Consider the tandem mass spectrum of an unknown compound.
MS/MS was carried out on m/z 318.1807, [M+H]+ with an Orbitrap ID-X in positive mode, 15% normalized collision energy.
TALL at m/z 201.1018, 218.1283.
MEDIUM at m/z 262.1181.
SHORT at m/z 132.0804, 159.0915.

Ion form [M+H]+; neutral M computed as 318.1807 - 1.0073 = 317.1734.
13 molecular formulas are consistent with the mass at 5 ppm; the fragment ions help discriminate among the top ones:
C13H27F3NO2P +0.9 ppm, 98%
C11H24N7O2P +1.6 ppm, 99%
C17H23N3O3 -1.6 ppm, 100%
C10H20FN9O2 +3.2 ppm, 99%
Most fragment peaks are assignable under C17H23N3O3, so it is kept (-1.6 ppm, RDBE 8).
Assign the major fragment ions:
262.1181 C13H16N3O3+, loss of butene (C4H8)
218.1283 C12H16N3O+, loss of a Boc group, as isobutene + CO2 (C5H8O2)
201.1018 C12H13N2O+, loss of C5H11NO2
Best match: c12ccccc1c(CC(NC(=O)OC(C)(C)C)C(=O)NC)c[nH]2 [C17H23N3O3]
